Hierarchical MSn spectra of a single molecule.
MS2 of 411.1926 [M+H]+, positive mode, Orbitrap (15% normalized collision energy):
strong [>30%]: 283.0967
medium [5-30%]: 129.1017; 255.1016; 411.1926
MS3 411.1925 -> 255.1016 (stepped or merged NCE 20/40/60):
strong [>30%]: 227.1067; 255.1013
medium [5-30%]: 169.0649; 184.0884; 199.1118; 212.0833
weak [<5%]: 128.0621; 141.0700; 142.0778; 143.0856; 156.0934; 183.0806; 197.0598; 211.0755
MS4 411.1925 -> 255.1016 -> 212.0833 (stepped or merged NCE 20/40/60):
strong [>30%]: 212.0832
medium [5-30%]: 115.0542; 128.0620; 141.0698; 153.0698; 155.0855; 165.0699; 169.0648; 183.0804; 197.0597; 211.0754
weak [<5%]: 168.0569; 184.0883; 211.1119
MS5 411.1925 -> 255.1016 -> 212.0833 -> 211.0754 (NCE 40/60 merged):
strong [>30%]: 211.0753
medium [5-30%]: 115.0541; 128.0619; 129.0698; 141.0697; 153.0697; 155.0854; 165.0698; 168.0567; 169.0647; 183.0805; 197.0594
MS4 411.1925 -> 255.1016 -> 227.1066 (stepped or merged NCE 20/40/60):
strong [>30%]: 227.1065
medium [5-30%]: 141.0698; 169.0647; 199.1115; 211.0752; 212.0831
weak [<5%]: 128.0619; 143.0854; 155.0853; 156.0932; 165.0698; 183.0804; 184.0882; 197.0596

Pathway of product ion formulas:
C23H27N2O5+ -(C7H12N2O2)-> C16H15O3+ -(C2H3O)-> C14H12O2+ -(H)-> C14H11O2+
C23H27N2O5+ -(C7H12N2O2)-> C16H15O3+ -(CO)-> C15H15O2+
Q: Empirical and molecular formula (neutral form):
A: C23H26N2O5
Q: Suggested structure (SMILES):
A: Cc1oc2c(C)c3oc(=O)c(CC(=O)N4CCC(C(N)=O)CC4)c(C)c3cc2c1C
